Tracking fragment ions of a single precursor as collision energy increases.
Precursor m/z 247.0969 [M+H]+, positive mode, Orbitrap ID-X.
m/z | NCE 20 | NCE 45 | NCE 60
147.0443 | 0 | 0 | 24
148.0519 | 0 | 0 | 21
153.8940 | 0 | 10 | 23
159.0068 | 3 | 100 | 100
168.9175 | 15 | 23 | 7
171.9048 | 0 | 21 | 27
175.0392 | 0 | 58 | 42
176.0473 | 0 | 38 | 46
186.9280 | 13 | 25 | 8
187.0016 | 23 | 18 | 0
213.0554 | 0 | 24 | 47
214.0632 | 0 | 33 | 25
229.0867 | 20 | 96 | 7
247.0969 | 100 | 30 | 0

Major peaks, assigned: 229.0867 C14H13O3+, 214.0632 C13H10O3+, 213.0554 C13H9O3+, 176.0473 C10H8O3+, 175.0392 C10H7O3+, 148.0519 C9H8O2+, 147.0443 C9H7O2+
What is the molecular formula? C14H14O4
Any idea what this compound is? Decursinol
2D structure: O1c2cc3oc(=O)ccc3cc2CC(O)C1(C)C
